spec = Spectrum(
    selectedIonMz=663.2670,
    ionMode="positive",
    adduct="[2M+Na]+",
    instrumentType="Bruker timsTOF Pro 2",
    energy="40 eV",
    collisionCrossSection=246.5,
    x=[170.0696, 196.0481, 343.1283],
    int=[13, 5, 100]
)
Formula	C17H16N6O
Fragments	343.1283 C17H16N6NaO+; 196.0481 C9H7N3NaO+; 170.0696 C8H9N3Na+
Rdbe	13
Smiles	O=C(NCc1cn2ccccc2n1)NCc1cn2ccccc2n1
Name	1,3-bis({imidazo[1,2-a]pyridin-2-yl}methyl)urea
